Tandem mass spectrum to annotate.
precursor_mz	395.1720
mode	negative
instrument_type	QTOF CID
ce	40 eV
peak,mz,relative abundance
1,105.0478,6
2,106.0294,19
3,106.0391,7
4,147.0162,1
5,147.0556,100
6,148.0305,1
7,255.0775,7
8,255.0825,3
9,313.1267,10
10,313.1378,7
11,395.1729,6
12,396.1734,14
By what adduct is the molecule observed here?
[M-H]-
Formula:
C21H24N4O4
Annotation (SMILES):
Cc1ccc(C(=O)N2CCC(C)(CNC(=O)c3cc(-c4ccc(C)o4)n[nH]3)C2)o1
